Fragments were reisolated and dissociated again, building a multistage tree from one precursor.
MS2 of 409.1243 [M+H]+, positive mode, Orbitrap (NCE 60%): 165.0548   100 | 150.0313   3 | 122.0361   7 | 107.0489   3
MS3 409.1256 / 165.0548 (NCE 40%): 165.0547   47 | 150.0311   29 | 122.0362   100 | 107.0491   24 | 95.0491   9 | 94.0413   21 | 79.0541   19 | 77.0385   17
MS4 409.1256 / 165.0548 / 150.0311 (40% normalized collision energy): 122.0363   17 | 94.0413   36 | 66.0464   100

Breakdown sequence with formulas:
C18H21N2O9+, minus C9H12N2O6 gives C9H9O3+, minus CH3 gives C8H6O3+
{"formula": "C18H20N2O9", "smiles": "c1c(O)cc(OC)c(C(=O)OC2C(O)C(CO)OC2n2ccc(=O)[nH]c2=O)c1C", "name": "Kipukasin H", "reported_from": "Aspergillus versicolor"}
